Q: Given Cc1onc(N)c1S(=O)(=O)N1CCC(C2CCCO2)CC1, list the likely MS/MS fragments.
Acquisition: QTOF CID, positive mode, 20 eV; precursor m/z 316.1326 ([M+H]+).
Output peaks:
316.133 100
190.029 85
161.002 12
178.029 11
121.102 9
218.086 8
154.123 7
155.131 7
93.071 6
298.122 6
109.102 6
95.086 3
173.001 3
204.044 2
138.128 2
79.054 2
191.036 2
139.113 2
CCS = 163.5
